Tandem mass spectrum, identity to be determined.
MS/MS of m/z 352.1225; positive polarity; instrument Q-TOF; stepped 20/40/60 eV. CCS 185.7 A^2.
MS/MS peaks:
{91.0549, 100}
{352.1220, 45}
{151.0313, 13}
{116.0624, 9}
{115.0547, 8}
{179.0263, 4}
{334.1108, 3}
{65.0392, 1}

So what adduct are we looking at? [M+H]+. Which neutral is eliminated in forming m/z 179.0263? C10H11N3. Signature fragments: 91.0549 = benzyl/tropylium. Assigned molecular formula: C20H18ClN3O. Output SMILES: O=C(Nc1ccnn1Cc1ccccc1)C1(c2cccc(Cl)c2)CC1.
